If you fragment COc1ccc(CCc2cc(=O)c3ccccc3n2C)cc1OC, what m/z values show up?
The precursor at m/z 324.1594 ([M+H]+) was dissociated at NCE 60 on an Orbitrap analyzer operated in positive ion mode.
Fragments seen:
(91.054) 0.03 [C7H7+]
(107.049) 0.08 [C7H7O+]
(108.057) 0.05 [C7H8O+]
(135.044) 0.02 [C8H7O2+]
(136.051) 0.03 [C8H8O2+]
(151.075) 1.00 [C9H11O2+]
(173.083) 0.14 [C11H11NO+]
